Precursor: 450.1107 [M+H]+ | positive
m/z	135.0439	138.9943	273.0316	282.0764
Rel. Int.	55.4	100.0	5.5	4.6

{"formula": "C25H20ClNO5", "fragments": "282.0764 C16H12NO4+, 138.9943 C7H4ClO+, 135.0439 C8H7O2+", "diagnostic_ions": "135.0439 = methylenedioxybenzyl or methoxybenzoyl", "groups": "lactam; ketone; alcohol; benzene ring; aryl chloride", "name": "1-(1,3-benzodioxol-5-ylmethyl)-3-[2-(4-chlorophenyl)-1-methyl-2-oxoethyl]-3-hydroxy-1,3-dihydro-2H-indol-2-one", "smiles": "CC(C(=O)c1ccc(Cl)cc1)C1(O)C(=O)N(Cc2ccc3c(c2)OCO3)c2ccccc21", "instrument": "Orbitrap ID-X", "collision_energy": "20% (normalized)"}
